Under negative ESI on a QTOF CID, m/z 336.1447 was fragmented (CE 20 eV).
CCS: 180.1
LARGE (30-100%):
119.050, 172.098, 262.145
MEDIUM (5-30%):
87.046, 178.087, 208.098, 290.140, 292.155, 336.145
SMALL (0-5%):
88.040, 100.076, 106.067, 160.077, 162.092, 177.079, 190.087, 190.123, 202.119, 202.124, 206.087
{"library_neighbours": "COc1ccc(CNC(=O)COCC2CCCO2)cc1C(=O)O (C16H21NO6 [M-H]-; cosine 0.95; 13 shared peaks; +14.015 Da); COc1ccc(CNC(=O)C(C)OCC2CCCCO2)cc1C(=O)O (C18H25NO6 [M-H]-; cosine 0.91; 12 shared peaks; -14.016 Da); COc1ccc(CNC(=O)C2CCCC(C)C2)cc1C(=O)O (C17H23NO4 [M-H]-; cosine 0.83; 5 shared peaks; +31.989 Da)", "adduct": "[M-H]-", "neutral_mass": "337.1525", "formula": "C17H23NO6", "fragments": "292.155 C16H22NO4-, 262.145 C15H20NO3-, 208.098 C11H14NO3-, 172.098 C8H14NO3-, 119.050 C8H7O-", "smiles": "COc1ccc(CNC(=O)C(C)OCC2CCCO2)cc1C(=O)O"}
